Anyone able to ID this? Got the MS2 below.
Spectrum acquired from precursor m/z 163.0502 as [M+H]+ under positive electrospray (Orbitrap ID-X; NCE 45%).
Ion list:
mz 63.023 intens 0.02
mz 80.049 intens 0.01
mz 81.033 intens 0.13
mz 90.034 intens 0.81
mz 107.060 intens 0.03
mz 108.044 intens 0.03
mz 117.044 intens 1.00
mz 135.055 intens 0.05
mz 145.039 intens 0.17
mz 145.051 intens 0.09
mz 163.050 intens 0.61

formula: C8H6N2O2
smiles: O=C(O)c1cccc2cn[nH]c12
name: 1H-Indazole-7-carboxylic acid
